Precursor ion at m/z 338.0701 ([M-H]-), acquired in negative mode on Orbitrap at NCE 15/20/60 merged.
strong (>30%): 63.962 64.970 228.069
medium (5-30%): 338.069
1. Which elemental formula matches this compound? C15H17NO6S
2. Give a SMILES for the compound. CCN(Cc1ccc(OC)cc1)S(=O)(=O)c1cc(C(=O)O)co1
